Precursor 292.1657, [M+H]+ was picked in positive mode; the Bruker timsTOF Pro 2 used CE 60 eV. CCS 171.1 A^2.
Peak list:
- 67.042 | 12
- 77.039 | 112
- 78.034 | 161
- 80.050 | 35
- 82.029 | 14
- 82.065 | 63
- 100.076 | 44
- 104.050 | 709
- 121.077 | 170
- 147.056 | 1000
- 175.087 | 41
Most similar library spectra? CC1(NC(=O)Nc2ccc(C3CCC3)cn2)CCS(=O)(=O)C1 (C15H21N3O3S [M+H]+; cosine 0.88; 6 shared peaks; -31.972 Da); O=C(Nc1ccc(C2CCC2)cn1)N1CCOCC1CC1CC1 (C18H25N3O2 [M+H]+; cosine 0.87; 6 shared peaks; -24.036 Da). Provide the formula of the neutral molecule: C15H21N3O3. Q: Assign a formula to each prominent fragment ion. 147.056 C8H7N2O+, 121.077 C7H9N2+, 104.050 C7H6N+. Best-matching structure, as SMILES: O=C(Nc1ccc(C2CCC2)cn1)N1CC(O)CC1CO.
